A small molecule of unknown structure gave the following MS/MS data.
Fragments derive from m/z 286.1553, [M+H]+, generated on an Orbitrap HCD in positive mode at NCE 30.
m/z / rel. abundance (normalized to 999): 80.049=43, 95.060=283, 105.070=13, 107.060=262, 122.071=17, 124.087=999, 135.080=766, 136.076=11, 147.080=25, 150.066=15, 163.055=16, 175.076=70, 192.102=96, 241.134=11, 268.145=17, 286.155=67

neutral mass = 285.1477
precursor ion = C16H20N3O2+
fragments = 135.080 C9H11O+; 124.087 C6H10N3+; 95.060 C5H7N2+
formula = C16H19N3O2
rdbe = 9
groups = amide, methoxy, benzene ring, pyrazole
smiles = COc1cccc(C(C)C(=O)N2CCc3[nH]ncc3C2)c1
